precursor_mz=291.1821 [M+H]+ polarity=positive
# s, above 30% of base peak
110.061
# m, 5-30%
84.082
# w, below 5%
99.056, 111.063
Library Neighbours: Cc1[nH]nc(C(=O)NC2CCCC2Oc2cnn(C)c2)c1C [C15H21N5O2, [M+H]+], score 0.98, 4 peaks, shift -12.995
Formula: C15H22N4O2
Fragments: 110.061 C6H8NO+; 99.056 C4H7N2O+; 84.082 C5H10N+
Smiles: Cc1nc(C)c(CNC2CCCC2Oc2cnn(C)c2)o1
Name: (1S,2R)-N-[(2,4-dimethyl-1,3-oxazol-5-yl)methyl]-2-[(1-methyl-1H-pyrazol-4-yl)oxy]cyclopentan-1-amine
Instrument: Bruker timsTOF Pro 2
Collision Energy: 40 eV
Ccs: 172.3
